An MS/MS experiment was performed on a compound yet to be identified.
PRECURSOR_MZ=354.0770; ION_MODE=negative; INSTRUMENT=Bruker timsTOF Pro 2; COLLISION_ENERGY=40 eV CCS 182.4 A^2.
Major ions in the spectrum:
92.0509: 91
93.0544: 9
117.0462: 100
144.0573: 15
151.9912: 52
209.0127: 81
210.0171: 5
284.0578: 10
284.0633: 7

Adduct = [M-H]-
Formula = C17H14ClN5O2
Smiles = CNC(=O)c1cc(Cl)ccc1NC(=O)c1cnn(-c2ccccc2)n1
